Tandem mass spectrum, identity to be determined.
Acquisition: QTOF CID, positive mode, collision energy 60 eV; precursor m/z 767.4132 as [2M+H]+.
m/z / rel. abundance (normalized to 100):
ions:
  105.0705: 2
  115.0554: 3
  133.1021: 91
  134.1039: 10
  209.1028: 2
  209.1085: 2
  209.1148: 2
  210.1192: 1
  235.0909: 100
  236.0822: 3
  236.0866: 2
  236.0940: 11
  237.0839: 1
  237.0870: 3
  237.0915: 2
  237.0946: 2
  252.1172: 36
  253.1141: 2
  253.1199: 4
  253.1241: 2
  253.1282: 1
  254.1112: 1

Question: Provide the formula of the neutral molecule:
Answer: C22H29N3OS
Question: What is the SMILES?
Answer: Cc1ccc(C(C)NC(=O)N2CCC(c3nc4c(s3)CCC4)CC2)cc1C
Question: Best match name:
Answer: 4-{4H,5H,6H-cyclopenta[d][1,3]thiazol-2-yl}-N-[1-(3,4-dimethylphenyl)ethyl]piperidine-1-carboxamide
